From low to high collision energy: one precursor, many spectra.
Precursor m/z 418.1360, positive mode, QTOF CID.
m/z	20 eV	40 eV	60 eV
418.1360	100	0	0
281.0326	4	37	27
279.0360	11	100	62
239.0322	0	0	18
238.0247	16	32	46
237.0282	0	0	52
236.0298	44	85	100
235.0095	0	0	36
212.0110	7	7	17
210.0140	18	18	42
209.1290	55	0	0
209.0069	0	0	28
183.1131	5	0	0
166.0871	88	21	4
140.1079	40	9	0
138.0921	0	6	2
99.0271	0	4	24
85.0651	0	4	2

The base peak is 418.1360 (C21H25ClN3O2S+) when the collision energy is low and 236.0298 (C12H11ClNS+) when it is high.
ADDUCT: [M+H]+
FRAGMENTS: 279.0360 C13H12ClN2OS+, 236.0298 C12H11ClNS+, 235.0095 C11H8ClN2S+, 210.0140 C10H9ClNS+, 209.1290 C11H17N2O2+, 166.0871 C9H12NO2+, 140.1079 C8H14NO+
FORMULA: C21H24ClN3O2S
SMILES: C#CCN(CC1CCCO1)C(=O)NC(C)c1sc(-c2ccc(Cl)cc2)nc1C
